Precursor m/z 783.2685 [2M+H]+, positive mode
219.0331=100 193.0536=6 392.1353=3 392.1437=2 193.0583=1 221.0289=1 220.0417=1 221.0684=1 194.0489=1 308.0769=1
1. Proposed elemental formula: C19H22ClN3O4
2. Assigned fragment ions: 193.0536 C10H10ClN2+
3. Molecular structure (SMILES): Cc1c(C(=O)N(CCC(=O)O)C2CCOCC2)cnn1-c1ccccc1Cl
4. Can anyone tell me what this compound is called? 3-{1-[1-(2-chlorophenyl)-5-methyl-1H-pyrazol-4-yl]-N-(oxan-4-yl)formamido}propanoic acid
5. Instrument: Bruker timsTOF Pro 2
6. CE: 60 eV
7. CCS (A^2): 267.1
